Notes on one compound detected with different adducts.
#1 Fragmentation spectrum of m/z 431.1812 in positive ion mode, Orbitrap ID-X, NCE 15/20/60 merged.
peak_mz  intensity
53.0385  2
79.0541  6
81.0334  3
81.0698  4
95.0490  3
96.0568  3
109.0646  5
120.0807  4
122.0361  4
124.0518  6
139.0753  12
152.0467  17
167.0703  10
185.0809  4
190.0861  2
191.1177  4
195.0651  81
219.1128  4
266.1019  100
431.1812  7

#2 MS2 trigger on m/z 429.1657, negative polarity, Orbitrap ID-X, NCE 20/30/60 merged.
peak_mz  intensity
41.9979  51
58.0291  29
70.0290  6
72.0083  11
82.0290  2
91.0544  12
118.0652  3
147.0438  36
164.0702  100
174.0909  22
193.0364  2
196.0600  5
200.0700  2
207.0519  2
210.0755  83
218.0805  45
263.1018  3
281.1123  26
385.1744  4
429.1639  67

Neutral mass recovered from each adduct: 430.1739 from 431.1812 as [M+H]+; 430.1730 from 429.1657 as [M-H]-.
Assigned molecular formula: C22H26N2O7. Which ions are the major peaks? from the [M-H]- precursor, 218.0805 C12H12NO3-, 210.0755 C10H12NO4-, 164.0702 C9H10NO2-, 147.0438 C9H7O2-, 41.9979 CNO-. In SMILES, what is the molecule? COc1cc(C(=O)NCCC(=O)NC(Cc2ccccc2)C(=O)O)cc(OC)c1OC.
